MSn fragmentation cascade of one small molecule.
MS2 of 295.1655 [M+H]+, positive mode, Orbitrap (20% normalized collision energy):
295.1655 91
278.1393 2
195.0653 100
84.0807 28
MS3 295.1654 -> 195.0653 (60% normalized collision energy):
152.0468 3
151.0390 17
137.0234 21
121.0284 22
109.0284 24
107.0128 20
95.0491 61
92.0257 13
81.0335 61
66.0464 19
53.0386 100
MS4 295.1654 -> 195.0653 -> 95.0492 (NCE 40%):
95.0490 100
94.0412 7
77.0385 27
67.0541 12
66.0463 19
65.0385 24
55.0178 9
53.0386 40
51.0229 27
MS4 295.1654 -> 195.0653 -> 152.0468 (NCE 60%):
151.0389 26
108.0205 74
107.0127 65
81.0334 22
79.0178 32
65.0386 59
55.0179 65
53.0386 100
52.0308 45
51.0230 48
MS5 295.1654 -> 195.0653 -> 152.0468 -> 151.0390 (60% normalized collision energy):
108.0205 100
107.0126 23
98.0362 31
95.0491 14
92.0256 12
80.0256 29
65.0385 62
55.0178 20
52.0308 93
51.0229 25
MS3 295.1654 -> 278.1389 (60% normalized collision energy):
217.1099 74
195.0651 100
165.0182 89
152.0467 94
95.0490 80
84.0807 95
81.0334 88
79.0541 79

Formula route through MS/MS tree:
C15H23N2O4+ -(C5H12N2)-> C10H11O4+ -(C4H4O3)-> C6H7O+
C15H23N2O4+ -(C5H12N2)-> C10H11O4+ -(C2H3O)-> C8H8O3+ -(H)-> C8H7O3+
C15H23N2O4+ -(H3N)-> C15H20NO4+
Q: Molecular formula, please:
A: C15H22N2O4
Q: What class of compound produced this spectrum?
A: Anisoles
Q: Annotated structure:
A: C1CCNCC1NC(=O)c1cc(OC)c(OC)c(OC)c1
Q: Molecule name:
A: troxipide
